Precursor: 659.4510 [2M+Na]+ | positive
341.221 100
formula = C19H30N2O2
fragments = 341.221 C19H30N2NaO2+
instrument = Bruker timsTOF Pro 2
collision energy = 20 eV
ccs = 261.6
